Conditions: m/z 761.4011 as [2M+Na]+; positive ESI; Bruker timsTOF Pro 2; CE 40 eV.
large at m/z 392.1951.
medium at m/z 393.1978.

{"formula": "C21H27N3O3"}
